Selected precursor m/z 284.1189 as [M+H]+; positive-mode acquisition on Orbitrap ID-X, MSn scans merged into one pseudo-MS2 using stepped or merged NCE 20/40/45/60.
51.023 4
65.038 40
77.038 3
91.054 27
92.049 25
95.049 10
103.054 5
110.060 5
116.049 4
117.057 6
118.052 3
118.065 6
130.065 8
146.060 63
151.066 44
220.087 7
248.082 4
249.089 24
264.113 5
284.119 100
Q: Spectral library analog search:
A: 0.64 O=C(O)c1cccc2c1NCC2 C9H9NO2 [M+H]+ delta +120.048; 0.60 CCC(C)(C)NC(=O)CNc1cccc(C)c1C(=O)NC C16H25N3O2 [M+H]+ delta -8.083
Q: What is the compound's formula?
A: C16H14FN3O
Q: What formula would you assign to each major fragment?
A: 264.113 C16H14N3O+, 249.089 C15H11N3O+, 248.082 C15H10N3O+, 220.087 C14H10N3+, 151.066 C8H8FN2+, 91.054 C7H7+, 77.038 C6H5+
Q: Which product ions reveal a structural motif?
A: 77.038 = phenyl
Q: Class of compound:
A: Diazanaphthalenes / Benzodiazines
Q: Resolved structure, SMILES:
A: Cc1ccccc1-n1c(CF)nc2ccc(N)cc2c1=O
Q: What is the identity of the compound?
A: afloqualone
